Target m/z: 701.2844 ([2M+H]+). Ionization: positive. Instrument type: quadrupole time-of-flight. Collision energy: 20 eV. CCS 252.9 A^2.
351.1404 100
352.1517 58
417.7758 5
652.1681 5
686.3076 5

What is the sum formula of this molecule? C19H18N4O3. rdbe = 13.
